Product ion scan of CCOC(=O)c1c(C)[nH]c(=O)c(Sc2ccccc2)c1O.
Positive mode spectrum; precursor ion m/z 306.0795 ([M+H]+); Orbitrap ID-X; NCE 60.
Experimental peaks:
42.034 16
67.018 76
84.044 57
95.037 10
105.033 8
109.011 28
121.011 9
122.024 46
123.031 32
141.042 23
149.005 8
153.996 100
172.006 36
177.001 48
181.991 18
187.021 14
